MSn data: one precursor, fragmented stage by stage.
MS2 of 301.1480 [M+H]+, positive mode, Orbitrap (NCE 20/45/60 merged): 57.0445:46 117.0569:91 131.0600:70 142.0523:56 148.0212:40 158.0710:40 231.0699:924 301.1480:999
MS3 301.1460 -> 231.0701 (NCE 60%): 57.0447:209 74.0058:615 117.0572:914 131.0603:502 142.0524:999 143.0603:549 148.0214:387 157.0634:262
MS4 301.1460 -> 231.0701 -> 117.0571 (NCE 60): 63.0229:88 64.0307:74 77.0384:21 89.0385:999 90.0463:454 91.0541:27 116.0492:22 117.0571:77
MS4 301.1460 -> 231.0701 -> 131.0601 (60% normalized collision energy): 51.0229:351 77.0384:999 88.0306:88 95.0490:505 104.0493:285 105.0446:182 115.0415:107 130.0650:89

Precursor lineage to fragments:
C16H21N4S+ -(C5H10)-> C11H11N4S+ -(C3H4N3S)-> C8H7N+
1. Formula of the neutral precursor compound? C16H20N4S
2. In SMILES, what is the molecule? CC(C)CCSc1nnc(-c2c[nH]c3ccccc23)n1C
